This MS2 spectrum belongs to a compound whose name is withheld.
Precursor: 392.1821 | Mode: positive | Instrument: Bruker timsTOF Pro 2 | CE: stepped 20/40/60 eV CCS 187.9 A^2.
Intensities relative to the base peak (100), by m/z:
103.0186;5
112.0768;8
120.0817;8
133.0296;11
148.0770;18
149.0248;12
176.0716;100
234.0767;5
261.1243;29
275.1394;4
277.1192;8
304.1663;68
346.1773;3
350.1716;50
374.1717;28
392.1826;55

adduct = [M+H]+
neutral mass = 391.1743
precursor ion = C19H26N3O6+
fragments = 374.1717 C19H24N3O5+; 350.1716 C17H24N3O5+; 304.1663 C16H22N3O3+; 277.1192 C14H17N2O4+; 261.1243 C14H17N2O3+; 176.0716 C10H10NO2+; 148.0770 C9H10NO+; 133.0296 C8H5O2+
neutral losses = H2O (water) to 374.1717; C2H2O (ketene) to 350.1716
formula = C19H25N3O6
rdbe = 9
groups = carboxylic acid, amide, benzene ring, morpholine
smiles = CC(=O)N(CC(=O)O)CC1CN(C(=O)c2cccc(C(=O)N(C)C)c2)CCO1
